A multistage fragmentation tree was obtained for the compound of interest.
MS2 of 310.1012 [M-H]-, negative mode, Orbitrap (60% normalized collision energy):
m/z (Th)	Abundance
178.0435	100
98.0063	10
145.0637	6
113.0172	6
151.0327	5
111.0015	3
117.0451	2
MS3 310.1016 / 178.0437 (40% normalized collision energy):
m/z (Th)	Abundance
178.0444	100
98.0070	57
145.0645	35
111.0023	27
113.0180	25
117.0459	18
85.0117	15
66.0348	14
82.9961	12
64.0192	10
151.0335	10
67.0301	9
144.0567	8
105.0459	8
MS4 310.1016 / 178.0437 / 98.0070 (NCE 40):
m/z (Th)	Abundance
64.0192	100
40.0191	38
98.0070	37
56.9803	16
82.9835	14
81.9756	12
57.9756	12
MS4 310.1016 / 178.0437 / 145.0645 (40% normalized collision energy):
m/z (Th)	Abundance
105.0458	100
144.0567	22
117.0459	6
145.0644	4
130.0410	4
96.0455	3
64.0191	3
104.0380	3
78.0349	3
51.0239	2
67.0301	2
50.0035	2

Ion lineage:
C17H16N3OS-, minus C9H8O gives C8H8N3S-, minus HS gives C8H7N3-
formula: C17H17N3OS
smiles: Cc1sc(-c2ccn[nH]2)cc1NC(=O)CCc1ccccc1
name: N-[2-METHYL-5-(1H-PYRAZOL-5-YL)THIOPHEN-3-YL]-3-PHENYLPROPANAMIDE
